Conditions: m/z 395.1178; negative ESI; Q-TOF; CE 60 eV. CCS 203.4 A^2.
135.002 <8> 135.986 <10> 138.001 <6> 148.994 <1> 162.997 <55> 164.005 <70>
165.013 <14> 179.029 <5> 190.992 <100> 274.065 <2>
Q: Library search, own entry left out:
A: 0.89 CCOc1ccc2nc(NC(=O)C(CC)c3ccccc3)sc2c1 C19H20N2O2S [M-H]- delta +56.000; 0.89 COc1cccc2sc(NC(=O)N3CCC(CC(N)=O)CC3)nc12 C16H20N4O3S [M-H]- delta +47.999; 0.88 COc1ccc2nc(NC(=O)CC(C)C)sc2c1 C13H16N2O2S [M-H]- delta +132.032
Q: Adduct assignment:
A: [M-H]-
Q: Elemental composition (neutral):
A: C20H20N4O3S
Q: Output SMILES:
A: COc1cccc2sc(NC(=O)C3CCN(C(=O)c4ccccn4)CC3)nc12
